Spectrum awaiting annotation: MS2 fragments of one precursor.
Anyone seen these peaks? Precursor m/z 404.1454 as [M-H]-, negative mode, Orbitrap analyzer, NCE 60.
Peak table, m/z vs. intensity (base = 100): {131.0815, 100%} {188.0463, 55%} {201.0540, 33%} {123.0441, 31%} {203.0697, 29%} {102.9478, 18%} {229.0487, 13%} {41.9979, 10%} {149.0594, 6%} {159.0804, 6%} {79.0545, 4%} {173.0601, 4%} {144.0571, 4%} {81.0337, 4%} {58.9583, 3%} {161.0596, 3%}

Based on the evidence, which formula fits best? C19H23N3O7. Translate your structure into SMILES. Cc1cc(O)c2c(C)c(CC(=O)NC(CCCNC(N)=O)C(=O)O)c(=O)oc2c1. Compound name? EiM07-28518.
